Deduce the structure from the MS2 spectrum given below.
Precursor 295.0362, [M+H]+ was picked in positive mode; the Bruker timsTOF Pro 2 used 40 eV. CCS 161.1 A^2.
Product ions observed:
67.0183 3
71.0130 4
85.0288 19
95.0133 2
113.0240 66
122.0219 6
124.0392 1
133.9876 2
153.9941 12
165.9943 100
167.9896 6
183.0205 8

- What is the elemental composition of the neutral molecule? C10H9F3N2O3S
- Structural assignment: O=C(O)C1CC1C(=O)NCc1nc(C(F)(F)F)cs1
